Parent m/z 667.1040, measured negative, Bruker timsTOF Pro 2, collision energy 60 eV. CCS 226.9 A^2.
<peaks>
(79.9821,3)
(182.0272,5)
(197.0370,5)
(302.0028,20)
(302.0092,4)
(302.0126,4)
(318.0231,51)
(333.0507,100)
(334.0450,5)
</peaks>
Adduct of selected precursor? [2M-H]-. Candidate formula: C14H14N4O2S2. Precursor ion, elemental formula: C28H27N8O4S4-. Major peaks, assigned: 182.0272 C8H8NO2S-; 79.9821 H2NO2S-. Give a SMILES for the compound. c1(C(C)Nc2ncnc3ccsc23)cccc(S(N)(=O)=O)c1.
